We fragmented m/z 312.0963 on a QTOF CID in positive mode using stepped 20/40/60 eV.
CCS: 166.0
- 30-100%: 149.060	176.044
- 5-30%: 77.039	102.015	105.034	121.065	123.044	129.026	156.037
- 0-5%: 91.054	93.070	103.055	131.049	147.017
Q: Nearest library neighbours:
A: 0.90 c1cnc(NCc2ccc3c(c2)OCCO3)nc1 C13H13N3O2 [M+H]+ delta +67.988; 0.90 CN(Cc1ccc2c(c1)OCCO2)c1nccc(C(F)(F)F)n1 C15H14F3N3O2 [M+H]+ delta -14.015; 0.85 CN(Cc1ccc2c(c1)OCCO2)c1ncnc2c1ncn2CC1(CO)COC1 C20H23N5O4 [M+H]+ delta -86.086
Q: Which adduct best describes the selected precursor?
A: [M+H]+
Q: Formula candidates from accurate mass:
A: C11H22ClN3OS2 (-0.8 ppm), C15H16F2NO2P (+1.1 ppm), C14H12F3N3O2 (+2.8 ppm), C16H13N3O4 (-5.1 ppm), C10H18ClF4NO3 (-6.8 ppm); 50 CHNOPSFCl formulas within 10 ppm
Q: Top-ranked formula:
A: C14H12F3N3O2
Q: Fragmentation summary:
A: 176.044 C6H5F3N3+, 156.037 C6H4F2N3+, 149.060 C9H9O2+, 129.026 C5H3F2N2+, 123.044 C7H7O2+, 121.065 C8H9O+, 105.034 C7H5O+, 77.039 C6H5+
Q: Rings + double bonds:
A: 9
Q: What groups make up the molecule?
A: benzene ring, pyrimidine, trifluoromethyl
Q: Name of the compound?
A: N-[(2,3-dihydro-1,4-benzodioxin-6-yl)methyl]-4-(trifluoromethyl)pyrimidin-2-amine
Q: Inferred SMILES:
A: FC(F)(F)c1ccnc(NCc2ccc3c(c2)OCCO3)n1
